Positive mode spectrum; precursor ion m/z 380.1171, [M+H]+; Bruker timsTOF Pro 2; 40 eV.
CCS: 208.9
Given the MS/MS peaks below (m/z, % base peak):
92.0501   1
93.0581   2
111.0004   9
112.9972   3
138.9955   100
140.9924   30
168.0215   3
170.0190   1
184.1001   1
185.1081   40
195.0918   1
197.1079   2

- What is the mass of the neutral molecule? 379.1088
- Formulas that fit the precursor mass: C11H18F5N5O2S (-0.8 ppm), C21H18ClN3O2 (+2.8 ppm), C16H19Cl2N7 (+5.1 ppm), C11H24ClF2N5OS2 (+5.1 ppm); 124 CHNOPSFCl formulas within 10 ppm
- Based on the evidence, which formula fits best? C21H18ClN3O2
- Best-matching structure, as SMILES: O=C(CNC(=O)c1cccc(Cl)c1)Nc1ccc(Cc2ccncc2)cc1
